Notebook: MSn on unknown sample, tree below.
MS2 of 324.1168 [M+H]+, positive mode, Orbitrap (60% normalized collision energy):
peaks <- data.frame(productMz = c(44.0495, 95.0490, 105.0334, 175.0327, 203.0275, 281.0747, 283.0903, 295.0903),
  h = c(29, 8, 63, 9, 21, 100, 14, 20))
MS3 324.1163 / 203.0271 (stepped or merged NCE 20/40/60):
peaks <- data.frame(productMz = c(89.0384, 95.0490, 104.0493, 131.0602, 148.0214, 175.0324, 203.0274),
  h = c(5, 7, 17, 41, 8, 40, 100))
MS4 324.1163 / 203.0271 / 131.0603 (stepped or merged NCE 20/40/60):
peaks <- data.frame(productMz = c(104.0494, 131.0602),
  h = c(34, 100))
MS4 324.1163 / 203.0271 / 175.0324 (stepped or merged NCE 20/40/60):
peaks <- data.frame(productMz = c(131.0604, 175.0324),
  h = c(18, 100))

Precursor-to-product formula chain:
C18H18N3OS+, minus C8H11N gives C10H7N2OS+, minus C2OS gives C8H7N2+
C18H18N3OS+, minus C8H11N gives C10H7N2OS+, minus CO gives C9H7N2S+
Q: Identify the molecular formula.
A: C18H17N3OS
Q: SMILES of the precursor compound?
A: CN1CCc2nc(SCC(=O)c3ccccc3)c(C#N)cc2C1
